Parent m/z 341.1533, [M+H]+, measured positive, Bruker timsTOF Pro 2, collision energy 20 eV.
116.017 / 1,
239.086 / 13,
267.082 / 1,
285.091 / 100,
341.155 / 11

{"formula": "C16H24N2O4S", "fragments": "285.091 C12H17N2O4S+; 239.086 C11H15N2O2S+", "smiles": "COc1cc(C(=O)N2CCCC(C)C2C(=O)OC(C)(C)C)sn1"}
